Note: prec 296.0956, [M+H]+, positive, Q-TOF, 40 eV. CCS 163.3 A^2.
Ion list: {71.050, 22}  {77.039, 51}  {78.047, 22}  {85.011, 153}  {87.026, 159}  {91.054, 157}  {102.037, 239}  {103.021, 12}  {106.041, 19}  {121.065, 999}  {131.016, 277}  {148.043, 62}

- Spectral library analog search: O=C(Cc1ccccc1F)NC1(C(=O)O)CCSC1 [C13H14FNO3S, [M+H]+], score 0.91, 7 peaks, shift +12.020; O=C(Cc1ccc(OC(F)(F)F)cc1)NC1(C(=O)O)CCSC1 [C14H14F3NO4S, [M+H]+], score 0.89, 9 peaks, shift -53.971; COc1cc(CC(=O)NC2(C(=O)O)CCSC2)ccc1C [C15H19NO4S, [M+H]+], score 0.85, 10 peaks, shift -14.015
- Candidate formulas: C14H17NO4S (+1.7 ppm), C9H18ClN5O2S (+4.6 ppm), C9H17F4NO3S (+6.1 ppm), C15H18FNS2 (+6.3 ppm), C7H17F3N3O4P (-8.7 ppm); 38 CHNOPSFCl formulas within 10 ppm
- Identify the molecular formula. C14H17NO4S
- Assigned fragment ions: 131.016 C5H7O2S+; 121.065 C8H9O+; 102.037 C4H8NS+; 91.054 C7H7+; 87.026 C4H7S+
- Which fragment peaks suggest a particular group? 91.054 = benzyl/tropylium; 77.039 = phenyl
- Annotated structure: COc1cccc(CC(=O)NC2(C(=O)O)CCSC2)c1
- Name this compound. 3-[2-(3-methoxyphenyl)acetamido]thiolane-3-carboxylic acid
